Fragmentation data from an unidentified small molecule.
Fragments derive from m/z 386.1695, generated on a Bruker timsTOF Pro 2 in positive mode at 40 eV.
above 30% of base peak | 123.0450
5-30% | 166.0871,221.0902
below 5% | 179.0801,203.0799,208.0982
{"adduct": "[M+H]+", "neutral_mass": "385.1613", "fragments": "221.0902 C9H12F3N2O+", "formula": "C18H22F3N3O3", "smiles": "C(F)(F)(F)Cn1nc(C)c(C2COCCN2C(=O)c2oc(C)cc2C)c1C"}
